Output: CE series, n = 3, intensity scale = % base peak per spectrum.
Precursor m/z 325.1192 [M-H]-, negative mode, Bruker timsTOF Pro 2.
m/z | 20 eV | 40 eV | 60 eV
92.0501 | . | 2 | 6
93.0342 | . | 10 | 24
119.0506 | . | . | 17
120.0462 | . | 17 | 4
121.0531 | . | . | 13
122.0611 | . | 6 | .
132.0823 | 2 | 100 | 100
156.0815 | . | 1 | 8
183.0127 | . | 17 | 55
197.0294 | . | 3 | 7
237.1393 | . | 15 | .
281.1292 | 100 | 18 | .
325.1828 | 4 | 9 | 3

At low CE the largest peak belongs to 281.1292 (C17H17N2O2-); by high CE, 132.0823 (C9H10N-) is largest.
fragments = 281.1292 C17H17N2O2-; 237.1393 C16H17N2-; 132.0823 C9H10N-; 121.0531 C7H7NO-; 120.0462 C7H6NO-; 119.0506 C8H7O-; 93.0342 C6H5O-
formula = C18H18N2O4
name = 5-(6-cyclopropyl-2-methylpyridine-3-carbonyl)-4H,5H,6H,7H-furo[3,2-c]pyridine-4-carboxylic acid
smiles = Cc1nc(C2CC2)ccc1C(=O)N1CCc2occc2C1C(=O)O
